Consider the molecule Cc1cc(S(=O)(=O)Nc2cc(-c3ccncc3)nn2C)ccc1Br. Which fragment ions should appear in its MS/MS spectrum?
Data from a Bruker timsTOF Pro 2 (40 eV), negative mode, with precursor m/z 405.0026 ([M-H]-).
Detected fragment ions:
>30%: [405.003,232.928,173.082]
5-30%: [78.920,172.075,168.966]
<5%: [168.962]
CCS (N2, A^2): 187.2
